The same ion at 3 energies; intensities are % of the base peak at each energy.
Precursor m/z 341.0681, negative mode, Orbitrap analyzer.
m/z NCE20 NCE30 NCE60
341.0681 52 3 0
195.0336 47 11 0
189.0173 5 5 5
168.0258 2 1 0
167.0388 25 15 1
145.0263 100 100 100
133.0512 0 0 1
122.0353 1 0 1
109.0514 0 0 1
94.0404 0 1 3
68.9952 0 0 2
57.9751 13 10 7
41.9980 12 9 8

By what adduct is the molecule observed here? [M-H]-
Main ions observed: 195.0336 C7H7N4OS-, 41.9980 CNO-
Q: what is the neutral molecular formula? C14H13F3N4OS
Resolved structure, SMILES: Cc1nnc(N2CC(NC(=O)c3ccccc3C(F)(F)F)C2)s1
